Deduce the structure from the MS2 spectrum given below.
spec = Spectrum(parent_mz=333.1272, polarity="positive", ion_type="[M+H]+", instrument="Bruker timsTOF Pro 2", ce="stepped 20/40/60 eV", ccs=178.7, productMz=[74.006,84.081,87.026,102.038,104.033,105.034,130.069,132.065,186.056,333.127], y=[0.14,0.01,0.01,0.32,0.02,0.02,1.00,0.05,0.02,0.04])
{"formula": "C17H20N2O3S", "groups": "ester; tertiary amine; thioether; benzene ring", "smiles": "Cc1nc(C(=O)OCCN2CCSCC2)c(-c2ccccc2)o1"}
